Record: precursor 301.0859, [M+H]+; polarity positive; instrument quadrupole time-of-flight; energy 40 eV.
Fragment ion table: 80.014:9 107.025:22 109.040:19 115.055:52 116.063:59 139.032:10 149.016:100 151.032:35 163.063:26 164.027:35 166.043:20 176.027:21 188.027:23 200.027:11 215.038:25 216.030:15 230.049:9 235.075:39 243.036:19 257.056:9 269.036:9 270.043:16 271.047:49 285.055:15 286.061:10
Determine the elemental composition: C15H13ClN4O
In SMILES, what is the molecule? Cc1noc2ncnc(N3CCc4cc(Cl)ccc4C3)c12
